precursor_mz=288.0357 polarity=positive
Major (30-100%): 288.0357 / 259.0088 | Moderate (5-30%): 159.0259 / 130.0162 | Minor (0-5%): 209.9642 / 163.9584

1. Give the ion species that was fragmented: [M+H-H2O]+
2. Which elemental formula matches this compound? C14H12ClN3OS
3. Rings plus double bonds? 10
4. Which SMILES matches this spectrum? OC(CNc1ncc(Cl)cn1)c1csc2ccccc12
5. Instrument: Orbitrap ID-X
6. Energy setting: NCE 20%
